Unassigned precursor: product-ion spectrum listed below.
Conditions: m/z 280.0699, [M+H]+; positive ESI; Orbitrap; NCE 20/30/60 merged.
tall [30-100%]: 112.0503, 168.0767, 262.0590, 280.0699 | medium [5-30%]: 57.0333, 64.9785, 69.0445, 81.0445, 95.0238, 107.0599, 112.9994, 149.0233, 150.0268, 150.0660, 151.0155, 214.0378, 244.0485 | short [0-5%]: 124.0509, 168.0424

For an [M+H]+ ion, the uncharged species has mass 280.0699 - 1.0073 = 279.0626 Da.
18 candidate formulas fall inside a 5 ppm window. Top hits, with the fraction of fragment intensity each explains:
C8H6FN9O2 -0.8 ppm, 68%
C9H14ClN3O5 +1.5 ppm, 84%
C10H9F4N3O2 -1.7 ppm, 80%
C8H14N3O6P +2.2 ppm, 99%
C13H8F3N3O +2.4 ppm, 67%
Fragment-based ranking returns C8H14N3O6P; error = +2.2 ppm, RDBE = 4.
Key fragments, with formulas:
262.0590 C8H13N3O5P+, loss of water (H2O)
244.0485 C8H11N3O4P+, loss of two waters (H4O2)
168.0767 C7H10N3O2+, loss of CH5O4P
112.0503 C4H6N3O+, loss of C4H9O5P
81.0445 C4H5N2+, loss of C4H10NO6P
64.9785 H2O2P+, loss of C8H13N3O4
57.0333 C3H5O+, loss of C5H10N3O5P
Structural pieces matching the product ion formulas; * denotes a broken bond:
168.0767 *C(CO)Cn1ccc(N)nc1=O
112.0503 *n1ccc(N)nc1=O
57.0333 *CC(*)CO
The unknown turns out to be Cidofovir; its formula is C8H14N3O6P and its SMILES is Nc1ccn(CC(CO)OCP(=O)(O)O)c(=O)n1.
